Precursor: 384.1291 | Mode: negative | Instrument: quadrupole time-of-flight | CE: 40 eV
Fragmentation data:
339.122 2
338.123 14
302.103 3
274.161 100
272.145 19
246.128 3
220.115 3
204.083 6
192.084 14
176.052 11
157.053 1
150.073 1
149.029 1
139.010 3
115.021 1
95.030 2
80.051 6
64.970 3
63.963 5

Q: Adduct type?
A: [M+HCOO]-
Q: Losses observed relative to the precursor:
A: CH2O2 (formic acid from the adduct) to 338.123
Q: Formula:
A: C17H22FNO3S
Q: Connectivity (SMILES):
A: O=C(CC1CCS(=O)(=O)C1)NC(c1ccc(F)cc1)C1CCC1
